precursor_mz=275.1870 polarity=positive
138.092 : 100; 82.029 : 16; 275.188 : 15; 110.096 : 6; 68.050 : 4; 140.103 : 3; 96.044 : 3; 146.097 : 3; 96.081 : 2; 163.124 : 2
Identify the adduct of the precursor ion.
[M+H-NH3]+
Monoisotopic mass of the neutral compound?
291.2059
Which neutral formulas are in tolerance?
C15H25N5O (+1.2 ppm), C12H26FN5O2 (-2.7 ppm), C15H33NS2 (+2.9 ppm), C13H30N3O2P (-4.4 ppm), C14H29NO5 (+5.8 ppm); 6 CHNOPSFCl formulas within 10 ppm
Which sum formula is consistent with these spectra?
C15H25N5O
Write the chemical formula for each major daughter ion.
138.092 C8H12NO+, 110.096 C7H12N+, 82.029 C4H4NO+, 68.050 C4H6N+
SMILES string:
CC(C)(C)c1nc(Cn2cc(C(N)C(C)(C)C)nn2)co1
Instrument:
Bruker timsTOF Pro 2
Which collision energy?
20/40/60 eV combined
CCS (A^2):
175.3
